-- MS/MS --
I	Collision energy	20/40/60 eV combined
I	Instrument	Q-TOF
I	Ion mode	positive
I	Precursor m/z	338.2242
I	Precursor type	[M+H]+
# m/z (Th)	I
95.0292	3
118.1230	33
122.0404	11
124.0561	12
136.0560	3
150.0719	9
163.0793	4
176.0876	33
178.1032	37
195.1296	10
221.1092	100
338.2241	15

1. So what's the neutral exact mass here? 337.2166
2. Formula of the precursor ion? C18H29FN3O2+
3. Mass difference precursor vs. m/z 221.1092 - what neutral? C6H15NO
4. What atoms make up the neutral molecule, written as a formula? C18H28FN3O2
5. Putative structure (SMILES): CC(C)CC(CO)NC(=O)NCC1CCN(c2ccc(F)cc2)C1
6. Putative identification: 1-{[1-(4-fluorophenyl)pyrrolidin-3-yl]methyl}-3-(1-hydroxy-4-methylpentan-2-yl)urea
